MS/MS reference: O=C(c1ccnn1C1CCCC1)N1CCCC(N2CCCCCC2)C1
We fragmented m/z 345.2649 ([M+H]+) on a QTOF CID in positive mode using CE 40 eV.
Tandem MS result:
{84.0817 [0.051] / 95.0245 [0.593] / 124.0512 [0.028] / 163.0874 [1.000] / 178.0984 [0.551] / 246.1612 [0.224] / 345.2652 [0.032]}
CCS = 181.8
